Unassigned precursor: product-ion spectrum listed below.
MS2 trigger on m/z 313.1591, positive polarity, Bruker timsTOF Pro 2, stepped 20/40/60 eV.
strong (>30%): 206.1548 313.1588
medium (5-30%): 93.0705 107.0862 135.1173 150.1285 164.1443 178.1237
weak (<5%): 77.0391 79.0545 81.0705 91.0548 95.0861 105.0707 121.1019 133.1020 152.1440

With [M+H]+ as the ion type, we get M = 313.1591 - 1.0073 = 312.1518.
Candidates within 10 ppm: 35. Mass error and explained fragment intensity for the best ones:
C15H22ClFN4 +0.4 ppm, 100%
C13H18F2N6O +2.6 ppm, 100%
C15H24N2O3S +3.4 ppm, 100%
C12H20N6O4 -8.9 ppm, 100%
While C15H24N2O3S and C12H20N6O4 explain an equal share of the peaks, the assignment goes to C15H24N2O3S (+3.4 ppm, RDBE 5).
Assigned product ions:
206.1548 C13H20NO+, loss of C2H5NO2S
178.1237 C11H16NO+, loss of C4H9NO2S
164.1443 C11H18N+, loss of C4H7NO3S
107.0862 C8H11+, loss of C7H14N2O3S
93.0705 C7H9+, loss of C8H16N2O3S
Suggested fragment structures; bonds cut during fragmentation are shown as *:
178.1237 *C(=O)N1CC2C3CCC(C3)C2(C)C1
107.0862 *C1C2CCC(C2)C1(*)C
Best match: rac-(1R,2R,6S,7S)-4-(1-methanesulfonylazetidine-3-carbonyl)-2-methyl-4-azatricyclo[5.2.1.0,2,6]decane (C15H24N2O3S), SMILES C12(C)CN(C(=O)C3CN(S(C)(=O)=O)C3)CC1C1CCC2C1
